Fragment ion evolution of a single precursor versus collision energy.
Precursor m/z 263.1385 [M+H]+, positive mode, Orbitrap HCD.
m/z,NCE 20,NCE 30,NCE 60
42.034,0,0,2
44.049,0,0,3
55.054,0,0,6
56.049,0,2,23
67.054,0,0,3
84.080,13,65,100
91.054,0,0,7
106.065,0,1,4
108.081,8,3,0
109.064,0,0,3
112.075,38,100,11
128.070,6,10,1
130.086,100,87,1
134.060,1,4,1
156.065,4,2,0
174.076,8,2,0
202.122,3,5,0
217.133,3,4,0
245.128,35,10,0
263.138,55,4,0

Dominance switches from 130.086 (C6H12NO2+) to 84.080 (C5H10N+) across the collision energy range.
{"fragments": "245.128 C14H17N2O2+; 130.086 C6H12NO2+; 128.070 C6H10NO2+; 112.075 C6H10NO+; 84.080 C5H10N+; 56.049 C3H6N+", "formula": "C14H18N2O3", "smiles": "N(C(=O)N1CCCC(C(=O)O)C1)c1cccc(C)c1"}
